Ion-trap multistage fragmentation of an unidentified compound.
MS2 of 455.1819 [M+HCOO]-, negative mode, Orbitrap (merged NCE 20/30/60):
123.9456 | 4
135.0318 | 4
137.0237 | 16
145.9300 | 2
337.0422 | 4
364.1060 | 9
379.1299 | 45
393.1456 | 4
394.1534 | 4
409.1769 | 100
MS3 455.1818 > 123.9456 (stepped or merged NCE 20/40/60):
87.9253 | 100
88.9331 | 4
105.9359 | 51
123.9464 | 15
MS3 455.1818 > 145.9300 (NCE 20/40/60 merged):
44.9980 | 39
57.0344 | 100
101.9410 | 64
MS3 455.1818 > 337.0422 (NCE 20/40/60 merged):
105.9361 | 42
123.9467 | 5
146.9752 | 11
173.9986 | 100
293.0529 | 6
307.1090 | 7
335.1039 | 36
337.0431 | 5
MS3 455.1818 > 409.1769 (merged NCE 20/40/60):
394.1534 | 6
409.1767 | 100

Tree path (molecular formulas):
C24H27N2O7- -(CH2O2)-> C23H25N2O5-
{"formula": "C23H26N2O5", "smiles": "c12cc(NC(=O)c3cc(OC)c(OC)c(OC)c3)ccc1CCCN2C(=O)C1CC1"}
